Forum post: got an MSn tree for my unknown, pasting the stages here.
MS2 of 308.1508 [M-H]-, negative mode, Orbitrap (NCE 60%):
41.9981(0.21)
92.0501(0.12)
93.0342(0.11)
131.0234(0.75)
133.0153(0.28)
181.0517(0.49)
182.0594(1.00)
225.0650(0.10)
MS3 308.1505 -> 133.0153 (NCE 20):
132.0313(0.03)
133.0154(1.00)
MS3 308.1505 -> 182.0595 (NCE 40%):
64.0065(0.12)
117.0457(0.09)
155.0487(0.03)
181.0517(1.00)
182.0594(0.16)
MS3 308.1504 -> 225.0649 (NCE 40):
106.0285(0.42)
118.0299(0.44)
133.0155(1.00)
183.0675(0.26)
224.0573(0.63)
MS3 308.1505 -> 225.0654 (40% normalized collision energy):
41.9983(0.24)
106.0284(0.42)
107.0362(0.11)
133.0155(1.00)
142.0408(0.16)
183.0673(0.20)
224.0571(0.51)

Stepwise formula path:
C17H18N5O- -(C12H17N)-> C5HN4O-
C17H18N5O- -(C7H12NO)-> C10H6N4-
C17H18N5O- -(C6H11)-> C11H7N5O-
C17H18N5O- -(C6H11)-> C11H7N5O-
1. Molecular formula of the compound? C17H19N5O
2. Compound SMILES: c1ccc(Oc2nc(NC3CCCCC3)c3[nH]cnc3n2)cc1
